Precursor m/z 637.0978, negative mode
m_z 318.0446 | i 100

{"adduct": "[2M-H]-", "formula": "C15H13NO5S", "fragments": "318.0446 C15H12NO5S-", "instrument": "Bruker timsTOF Pro 2", "collision_energy": "20 eV", "ccs": "227.3"}
